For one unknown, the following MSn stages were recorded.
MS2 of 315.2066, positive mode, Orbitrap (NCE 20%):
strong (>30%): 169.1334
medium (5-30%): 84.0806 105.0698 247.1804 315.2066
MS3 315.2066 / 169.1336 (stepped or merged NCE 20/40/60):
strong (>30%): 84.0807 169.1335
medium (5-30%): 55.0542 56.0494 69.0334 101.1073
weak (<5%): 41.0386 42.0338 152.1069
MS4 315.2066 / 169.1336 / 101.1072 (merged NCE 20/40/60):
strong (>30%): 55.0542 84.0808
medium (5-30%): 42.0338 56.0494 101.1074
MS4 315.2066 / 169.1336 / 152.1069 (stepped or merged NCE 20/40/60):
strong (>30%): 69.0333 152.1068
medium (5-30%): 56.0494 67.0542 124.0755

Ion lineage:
C19H27N2O2+, minus C10H10O gives C9H17N2O+, minus C4H4O gives C5H13N2+
C19H27N2O2+, minus C10H10O gives C9H17N2O+, minus H3N gives C9H14NO+
adduct	[M+H]+
formula	C19H26N2O2
smiles	CC(CC(=O)N1CCC(NC(=O)C2CC2)CC1)c1ccccc1
